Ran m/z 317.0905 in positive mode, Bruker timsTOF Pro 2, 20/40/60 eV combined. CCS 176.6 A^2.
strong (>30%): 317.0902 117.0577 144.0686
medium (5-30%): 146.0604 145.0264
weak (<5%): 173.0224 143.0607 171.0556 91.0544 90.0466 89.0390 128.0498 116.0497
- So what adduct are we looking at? [M+H]+
- Candidate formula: C17H11F3N2O
- Calculated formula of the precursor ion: C17H12F3N2O+
- Formula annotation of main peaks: 173.0224 C8H4F3O+; 145.0264 C7H4F3+; 144.0686 C9H8N2+
- Candidate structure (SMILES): O=C(Nc1cccc2cnccc12)c1cccc(C(F)(F)F)c1
